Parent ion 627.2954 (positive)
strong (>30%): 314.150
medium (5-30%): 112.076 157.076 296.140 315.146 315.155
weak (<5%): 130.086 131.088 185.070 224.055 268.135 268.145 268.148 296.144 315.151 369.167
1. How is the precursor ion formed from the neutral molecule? [2M+H]+
2. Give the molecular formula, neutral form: C17H19N3O3
3. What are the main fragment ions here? 314.150 C17H20N3O3+, 296.140 C17H18N3O2+, 112.076 C6H10NO+
4. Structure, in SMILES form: O=C(O)C1CCN(C(=O)Cc2ccc(-n3cccn3)cc2)CC1
5. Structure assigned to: 1-{2-[4-(1H-pyrazol-1-yl)phenyl]acetyl}piperidine-4-carboxylic acid
6. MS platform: Bruker timsTOF Pro 2
7. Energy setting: 40 eV
8. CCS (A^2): 235.0
